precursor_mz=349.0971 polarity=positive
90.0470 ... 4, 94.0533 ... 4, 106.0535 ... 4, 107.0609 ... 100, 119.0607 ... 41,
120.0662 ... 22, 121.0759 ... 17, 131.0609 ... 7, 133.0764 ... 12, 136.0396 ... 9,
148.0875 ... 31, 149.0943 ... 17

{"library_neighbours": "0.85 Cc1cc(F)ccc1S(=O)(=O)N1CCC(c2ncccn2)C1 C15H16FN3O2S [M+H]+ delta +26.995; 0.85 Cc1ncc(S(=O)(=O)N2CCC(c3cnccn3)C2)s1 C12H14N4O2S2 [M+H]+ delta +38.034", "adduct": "[M+H]+", "formula": "C15H16N4O4S", "precursor_ion": "C15H17N4O4S+", "fragments": "148.0875 C8H10N3+; 136.0396 C7H6NO2+; 133.0764 C8H9N2+; 131.0609 C8H7N2+; 121.0759 C7H9N2+; 119.0607 C7H7N2+; 107.0609 C6H7N2+; 94.0533 C5H6N2+", "smiles": "c1cnc(C2CCN(S(=O)(=O)c3cc([N+](=O)[O-])ccc3C)C2)cn1", "name": "2-[1-(2-methyl-5-nitrobenzenesulfonyl)pyrrolidin-3-yl]pyrazine", "instrument": "Bruker timsTOF Pro 2", "collision_energy": "40 eV", "ccs": "178.5"}
